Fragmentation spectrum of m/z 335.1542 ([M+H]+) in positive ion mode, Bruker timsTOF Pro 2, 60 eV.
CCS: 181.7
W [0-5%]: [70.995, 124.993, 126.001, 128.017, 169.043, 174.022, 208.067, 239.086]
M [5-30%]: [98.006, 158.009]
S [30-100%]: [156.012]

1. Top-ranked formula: C16H22N4O2S
2. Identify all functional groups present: amide, methoxy, pyrrolidine, pyrazole, thiazole
3. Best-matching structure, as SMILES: COCc1nc(C(=O)N2CCCC2Cn2nc(C)cc2C)cs1
4. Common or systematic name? 4-{2-[(3,5-dimethyl-1H-pyrazol-1-yl)methyl]pyrrolidine-1-carbonyl}-2-(methoxymethyl)-1,3-thiazole
